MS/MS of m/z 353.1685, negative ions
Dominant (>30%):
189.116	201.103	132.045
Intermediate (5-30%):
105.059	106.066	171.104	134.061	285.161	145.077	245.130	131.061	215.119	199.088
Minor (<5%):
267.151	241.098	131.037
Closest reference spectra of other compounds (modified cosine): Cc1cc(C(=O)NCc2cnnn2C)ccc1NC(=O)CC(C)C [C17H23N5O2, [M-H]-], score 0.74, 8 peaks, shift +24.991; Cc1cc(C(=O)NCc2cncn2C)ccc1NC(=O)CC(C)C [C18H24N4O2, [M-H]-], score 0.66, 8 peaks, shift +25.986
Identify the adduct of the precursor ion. [M-H]-
Give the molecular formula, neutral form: C18H24F2N2O3
Detected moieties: amide; benzene ring; pyrrolidine
SMILES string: N1(C(=O)c2ccc(NC(=O)CC(C)C)c(C)c2)CCC(OC(F)F)C1
MS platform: Bruker timsTOF Pro 2
Collision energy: 60 eV
Collision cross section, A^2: 194.9
